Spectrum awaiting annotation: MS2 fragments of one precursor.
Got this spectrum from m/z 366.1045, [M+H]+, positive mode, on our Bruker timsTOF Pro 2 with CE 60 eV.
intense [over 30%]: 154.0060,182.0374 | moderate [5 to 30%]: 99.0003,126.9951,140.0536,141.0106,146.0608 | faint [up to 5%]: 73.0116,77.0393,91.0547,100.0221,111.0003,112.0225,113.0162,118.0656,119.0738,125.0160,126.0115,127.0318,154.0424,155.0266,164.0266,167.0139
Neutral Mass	365.0965
Precursor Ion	C17H21ClN3O2S+
Fragments	182.0374 C9H9ClNO+, 154.0060 C7H5ClNO+, 146.0608 C9H8NO+, 141.0106 C7H6ClO+, 140.0536 C7H10NS+, 126.9951 C6H4ClO+, 99.0003 C5H4Cl+, 91.0547 C7H7+
Formula	C17H20ClN3O2S
Rdbe	9
Groups	amide, aniline nitrogen, benzene ring, thiazole, aryl chloride
Smiles	Cc1cnc(C(C)CNC(=O)CN2CCOc3ccc(Cl)cc32)s1
